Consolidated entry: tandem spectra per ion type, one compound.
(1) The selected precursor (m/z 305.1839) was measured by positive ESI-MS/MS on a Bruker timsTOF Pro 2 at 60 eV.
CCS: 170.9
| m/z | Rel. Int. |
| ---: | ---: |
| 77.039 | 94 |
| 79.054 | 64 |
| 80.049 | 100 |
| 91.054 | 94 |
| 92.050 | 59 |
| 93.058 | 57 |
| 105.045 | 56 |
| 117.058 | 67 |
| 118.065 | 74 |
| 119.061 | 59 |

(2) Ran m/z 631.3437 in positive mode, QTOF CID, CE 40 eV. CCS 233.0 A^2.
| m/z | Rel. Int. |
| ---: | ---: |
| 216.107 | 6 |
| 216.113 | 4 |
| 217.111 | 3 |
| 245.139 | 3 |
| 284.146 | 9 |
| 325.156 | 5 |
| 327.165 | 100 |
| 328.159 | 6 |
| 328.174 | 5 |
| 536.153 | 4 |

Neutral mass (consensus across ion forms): 304.1766 from 305.1839 as [M+H]+, 304.1772 from 631.3437 as [2M+Na]+
- Formula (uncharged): C13H20N8O
- Assign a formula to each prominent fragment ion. from the [M+H]+ precursor, 119.061 C7H7N2+, 91.054 C7H7+, 80.049 C5H6N+, 79.054 C6H7+, 77.039 C6H5+
- Canonical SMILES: COCc1n[nH]c(C2CN(c3nnnn3C)CC2C2CC2)n1
